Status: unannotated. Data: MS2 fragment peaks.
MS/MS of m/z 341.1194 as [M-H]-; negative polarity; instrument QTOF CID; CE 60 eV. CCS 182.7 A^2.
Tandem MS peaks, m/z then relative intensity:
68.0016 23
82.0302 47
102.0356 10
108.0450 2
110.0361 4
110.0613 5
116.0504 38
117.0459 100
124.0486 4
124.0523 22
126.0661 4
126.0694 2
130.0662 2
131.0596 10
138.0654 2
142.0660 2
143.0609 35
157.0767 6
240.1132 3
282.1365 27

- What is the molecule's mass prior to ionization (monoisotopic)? 342.1263
- Formula, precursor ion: C16H17N6OS-
- Write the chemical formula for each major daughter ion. 117.0459 C7H5N2-; 116.0504 C8H6N-; 82.0302 C4H4NO-
- Assign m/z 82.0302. C4H4NO-
- what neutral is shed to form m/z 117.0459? C9H12N4OS
- From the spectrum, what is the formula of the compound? C16H18N6OS
- DBE: 11
- Name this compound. 2-[4-(4-cyanophenyl)-1,4-diazepan-1-yl]-N-(1,3,4-thiadiazol-2-yl)acetamide
- Structural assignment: N#Cc1ccc(N2CCCN(CC(=O)Nc3nncs3)CC2)cc1
